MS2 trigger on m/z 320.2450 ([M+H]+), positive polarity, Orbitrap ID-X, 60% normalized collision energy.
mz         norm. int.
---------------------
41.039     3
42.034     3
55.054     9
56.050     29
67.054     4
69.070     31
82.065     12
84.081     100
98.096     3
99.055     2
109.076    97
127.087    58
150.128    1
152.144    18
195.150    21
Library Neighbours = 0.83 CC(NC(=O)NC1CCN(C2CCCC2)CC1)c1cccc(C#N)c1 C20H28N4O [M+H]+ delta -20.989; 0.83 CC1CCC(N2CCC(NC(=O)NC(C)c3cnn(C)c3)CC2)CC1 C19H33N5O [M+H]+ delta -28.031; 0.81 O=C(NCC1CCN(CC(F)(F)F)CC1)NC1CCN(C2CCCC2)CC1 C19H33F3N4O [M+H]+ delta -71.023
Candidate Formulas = C17H29N5O (+1.6 ppm), C14H30FN5O2 (-2.0 ppm), C17H37NS2 (+3.1 ppm), C15H34N3O2P (-3.6 ppm); 5 CHNOPSFCl formulas within 5 ppm
Formula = C17H29N5O
Fragments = 195.150 C11H19N2O+, 152.144 C10H18N+, 127.087 C6H11N2O+, 109.076 C6H9N2+, 84.081 C5H10N+, 82.065 C5H8N+, 69.070 C5H9+, 56.050 C3H6N+
Diagnostic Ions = 84.081 = tetrahydropyridinium (piperidine type)
Groups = tertiary amine, urea, piperidine, pyrazole
Smiles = CCc1cc(CNC(=O)NC2CCN(C3CCCC3)CC2)[nH]n1
